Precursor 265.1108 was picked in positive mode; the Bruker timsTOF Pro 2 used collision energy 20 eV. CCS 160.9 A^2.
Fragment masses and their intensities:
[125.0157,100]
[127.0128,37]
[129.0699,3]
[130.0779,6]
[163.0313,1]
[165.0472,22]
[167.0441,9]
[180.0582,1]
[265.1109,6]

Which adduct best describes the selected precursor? [M+H]+
neutral_monoisotopic_mass: 264.1029
Precursor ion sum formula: C14H18ClN2O+
Determine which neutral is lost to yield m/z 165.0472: C4H8N2O
Which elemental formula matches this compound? C14H17ClN2O
Q: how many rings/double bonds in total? 7
Annotation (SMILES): O=C(NC1CC1)N1CC(Cc2ccccc2Cl)C1
